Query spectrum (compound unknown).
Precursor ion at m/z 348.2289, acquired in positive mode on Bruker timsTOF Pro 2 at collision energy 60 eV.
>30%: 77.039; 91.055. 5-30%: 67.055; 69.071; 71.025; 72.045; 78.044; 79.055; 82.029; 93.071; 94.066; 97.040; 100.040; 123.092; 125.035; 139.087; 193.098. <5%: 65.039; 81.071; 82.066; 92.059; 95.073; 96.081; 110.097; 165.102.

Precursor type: [M+H]+. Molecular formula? C19H29N3O3. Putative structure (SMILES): CCOC1CC(NC(=O)CCc2nnc(C3CCCC3)o2)C12CCC2.
